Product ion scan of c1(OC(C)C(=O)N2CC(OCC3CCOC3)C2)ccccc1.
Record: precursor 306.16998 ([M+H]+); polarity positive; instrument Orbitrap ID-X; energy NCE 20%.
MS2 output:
**s (above 30% of base peak)** 121.06422 [C8H9O+] / 306.17004 [C17H24NO4+]
**m (5-30%)** 56.04908 [C3H6N+] / 67.05369 [C5H7+] / 74.05948 [C3H8NO+] / 83.04859 [C5H7O+] / 85.06424 [C5H9O+] / 127.07482 [C7H11O2+] / 130.08577 [C6H12NO2+]
**w (below 5%)** 43.01754 [C2H3O+] / 57.06947 [C4H9+] / 73.05171 [C3H7NO+] / 129.07791 [C6H11NO2+] / 156.10155 [C8H14NO2+] / 158.11699 [C8H16NO2+] / 184.13287 [C10H18NO2+] / 196.08949 / 204.10172 [C12H14NO2+] / 212.12882 / 213.13551 [C11H19NO3+]
